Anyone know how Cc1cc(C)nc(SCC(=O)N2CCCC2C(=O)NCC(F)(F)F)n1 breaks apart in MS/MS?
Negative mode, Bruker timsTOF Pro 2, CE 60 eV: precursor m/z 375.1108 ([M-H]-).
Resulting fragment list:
tall, 30-100%: 68.996 [CF3-] 139.034 [C6H7N2S-] | medium, 5-30%: 175.068 [C7H9F2N2O-] 195.073 135.057 107.061 [C6H7N2-] 195.081 | short, 0-5%: 195.078 195.086 125.071 [C6H9N2O-] 155.063 [C7H8FN2O-] 98.022 [C2H3F3N-]
